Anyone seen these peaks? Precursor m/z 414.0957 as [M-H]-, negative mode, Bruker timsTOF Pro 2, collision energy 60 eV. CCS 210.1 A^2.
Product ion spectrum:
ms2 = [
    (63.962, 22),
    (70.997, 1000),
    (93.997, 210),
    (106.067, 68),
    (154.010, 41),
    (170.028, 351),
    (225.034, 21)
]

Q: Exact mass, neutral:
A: 415.1024
Q: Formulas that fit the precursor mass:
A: C20H21N3O3S2 (+1.3 ppm), C10H24Cl2FN5O7 (-1.7 ppm), C15H23ClFNO9 (-3.8 ppm); 205 CHNOPSFCl formulas within 10 ppm
Q: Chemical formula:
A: C20H21N3O3S2
Q: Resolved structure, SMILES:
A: CNS(=O)(=O)c1ccc(CNC(=O)c2sc(Cc3ccccc3)nc2C)cc1
